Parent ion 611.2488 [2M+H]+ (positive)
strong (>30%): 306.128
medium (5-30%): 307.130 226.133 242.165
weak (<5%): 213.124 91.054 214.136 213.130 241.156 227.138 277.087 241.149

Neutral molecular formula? C15H19N3O2S
Which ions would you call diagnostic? 91.054 = benzyl/tropylium
Does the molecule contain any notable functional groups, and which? sulfone; benzene ring
What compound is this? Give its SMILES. CCC(c1ccccc1)c1nnc2n1CCS(=O)(=O)CC2
Instrument: Bruker timsTOF Pro 2
Which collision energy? 60 eV
Collision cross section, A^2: 250.1
